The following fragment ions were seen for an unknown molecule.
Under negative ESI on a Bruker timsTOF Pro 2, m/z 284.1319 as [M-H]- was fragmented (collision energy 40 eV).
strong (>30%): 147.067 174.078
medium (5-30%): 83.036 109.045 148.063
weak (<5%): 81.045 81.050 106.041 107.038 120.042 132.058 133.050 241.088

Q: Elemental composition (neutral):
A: C15H16FN5
Q: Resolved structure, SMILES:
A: Cc1cc(NC(C)Cc2ccc(F)cc2)n2ncnc2n1
Q: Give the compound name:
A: N-[1-(4-fluorophenyl)propan-2-yl]-5-methyl-[1,2,4]triazolo[1,5-a]pyrimidin-7-amine
